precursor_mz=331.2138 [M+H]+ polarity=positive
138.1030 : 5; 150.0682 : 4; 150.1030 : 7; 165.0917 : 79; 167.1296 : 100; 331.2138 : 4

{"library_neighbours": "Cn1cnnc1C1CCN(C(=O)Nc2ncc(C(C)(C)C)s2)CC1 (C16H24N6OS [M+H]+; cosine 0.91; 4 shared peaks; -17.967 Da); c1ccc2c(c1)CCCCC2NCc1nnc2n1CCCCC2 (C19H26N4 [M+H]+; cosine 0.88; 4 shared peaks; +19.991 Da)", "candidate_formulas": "C18H26N4O2 (+2.9 ppm), C12H28F2N4O4 (-4.1 ppm), C18H34OS2 (+4.3 ppm), C15H30ClF3N2 (+4.7 ppm), C23H26N2 (-9.3 ppm); 19 CHNOPSFCl formulas within 10 ppm", "formula": "C18H26N4O2", "fragments": "167.1296 C8H15N4+, 165.0917 C10H13O2+, 150.1030 C8H12N3+", "groups": "methoxy; secondary amine; benzene ring", "smiles": "COc1ccc(OC)c(C(C)NCc2nnc(C3CCC3)n2C)c1", "instrument": "Bruker timsTOF Pro 2", "collision_energy": "20 eV", "ccs": "258.9"}
